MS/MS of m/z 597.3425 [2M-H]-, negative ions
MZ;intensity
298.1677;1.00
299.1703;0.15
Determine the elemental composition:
C16H21N5O
Ring/double-bond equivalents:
9
Which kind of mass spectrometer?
Bruker timsTOF Pro 2
Which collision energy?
40 eV
Collision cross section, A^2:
232.3
